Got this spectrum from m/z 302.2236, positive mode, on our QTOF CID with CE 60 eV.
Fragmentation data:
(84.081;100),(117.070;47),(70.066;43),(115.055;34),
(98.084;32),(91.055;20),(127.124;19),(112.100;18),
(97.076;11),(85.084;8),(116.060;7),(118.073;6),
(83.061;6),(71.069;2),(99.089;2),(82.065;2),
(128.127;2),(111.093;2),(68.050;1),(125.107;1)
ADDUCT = [M+H]+
NEUTRAL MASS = 301.2154
PRECURSOR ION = C18H28N3O+
DIAGNOSTIC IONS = 91.055 = benzyl/tropylium
FORMULA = C18H27N3O
NAME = N-(2,3-dihydro-1H-inden-1-yl)-3-(4-ethylpiperazin-1-yl)propanamide
SMILES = CCN1CCN(CCC(=O)NC2CCc3ccccc32)CC1
